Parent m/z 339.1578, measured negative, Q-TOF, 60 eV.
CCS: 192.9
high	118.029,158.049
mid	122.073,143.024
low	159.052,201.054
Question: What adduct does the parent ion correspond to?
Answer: [M-H]-
Question: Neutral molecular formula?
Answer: C17H20N6O2
Question: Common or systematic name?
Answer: 3-(4-methoxyphenyl)-N-[1-(3-methyl-1H-1,2,4-triazol-5-yl)propyl]-1H-pyrazole-5-carboxamide
Question: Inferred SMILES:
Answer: CCC(NC(=O)c1cc(-c2ccc(OC)cc2)n[nH]1)c1nc(C)n[nH]1
